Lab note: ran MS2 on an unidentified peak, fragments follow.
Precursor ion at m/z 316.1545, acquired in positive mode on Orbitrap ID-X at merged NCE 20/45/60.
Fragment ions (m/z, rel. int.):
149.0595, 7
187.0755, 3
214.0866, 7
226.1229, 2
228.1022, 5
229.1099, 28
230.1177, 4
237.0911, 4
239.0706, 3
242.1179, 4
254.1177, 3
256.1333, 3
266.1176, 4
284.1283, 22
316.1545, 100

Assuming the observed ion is [M+H]+, M is 316.1545 - 1.0073 = 315.1472 Da.
Note: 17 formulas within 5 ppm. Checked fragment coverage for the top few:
C9H23FN5O4P +0.2 ppm, 64%
C18H21NO4 +0.5 ppm, 89%
C8H19F2N7O4 +1.8 ppm, 82%
C12H22N5O3P +3.8 ppm, 70%
Fragment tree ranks C18H21NO4 first (+0.5 ppm, RDBE 9).
Given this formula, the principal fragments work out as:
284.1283 C17H18NO3+, loss of methanol (CH4O)
266.1176 C17H16NO2+, loss of CH6O2
242.1179 C15H16NO2+, loss of C3H6O2
237.0911 C16H13O2+, loss of C2H9NO2
230.1177 C14H16NO2+, loss of C4H6O2
229.1099 C14H15NO2+, loss of C4H7O2
228.1022 C14H14NO2+, loss of C4H8O2
214.0866 C13H12NO2+, loss of C5H10O2
149.0595 C9H9O2+, loss of C9H13NO2
Identify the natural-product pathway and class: Alkaloids / Tyrosine alkaloids
Reported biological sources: Cephalotaxus harringtonia, Cephalotaxus fortunei, Cephalotaxus mannii and 1 more
Compound: Cephalotaxine. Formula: C18H21NO4. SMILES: COC1=CC23CCCN2CCc2cc4c(cc2C3C1O)OCO4.
